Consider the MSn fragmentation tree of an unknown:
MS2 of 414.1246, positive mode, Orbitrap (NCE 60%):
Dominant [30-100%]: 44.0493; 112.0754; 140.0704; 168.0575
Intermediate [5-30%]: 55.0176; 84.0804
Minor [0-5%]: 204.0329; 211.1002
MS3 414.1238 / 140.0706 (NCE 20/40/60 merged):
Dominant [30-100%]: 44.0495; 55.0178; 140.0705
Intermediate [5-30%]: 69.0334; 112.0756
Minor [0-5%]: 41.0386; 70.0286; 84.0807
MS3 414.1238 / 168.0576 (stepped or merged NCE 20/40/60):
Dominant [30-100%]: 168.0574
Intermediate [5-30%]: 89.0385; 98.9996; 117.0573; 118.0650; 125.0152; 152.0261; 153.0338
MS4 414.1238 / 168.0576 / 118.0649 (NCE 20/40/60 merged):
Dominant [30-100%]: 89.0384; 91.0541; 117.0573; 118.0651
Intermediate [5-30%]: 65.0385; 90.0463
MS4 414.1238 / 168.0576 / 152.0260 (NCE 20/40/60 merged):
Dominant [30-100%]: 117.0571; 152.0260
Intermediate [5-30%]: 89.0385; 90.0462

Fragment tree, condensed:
C18H25ClN3O4S+, minus C11H15ClN2O2S gives C7H10NO2+
C18H25ClN3O4S+, minus C9H14N2O4S gives C9H11ClN+, minus CH3Cl gives C8H8N+
C18H25ClN3O4S+, minus C9H14N2O4S gives C9H11ClN+, minus CH4 gives C8H7ClN+
Q: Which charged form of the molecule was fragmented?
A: [M+H]+
Q: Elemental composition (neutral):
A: C18H24ClN3O4S
Q: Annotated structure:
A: Cc1ccc(Cl)cc1N1CCN(S(=O)(=O)CCN2C(=O)CCCC2=O)CC1
